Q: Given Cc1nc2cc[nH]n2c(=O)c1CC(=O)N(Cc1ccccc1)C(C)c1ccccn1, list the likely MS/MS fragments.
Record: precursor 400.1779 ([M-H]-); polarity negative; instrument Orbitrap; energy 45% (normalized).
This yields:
strong (>30%): 148.0511 160.0510 188.0459
medium (5-30%): 132.0449 161.0588
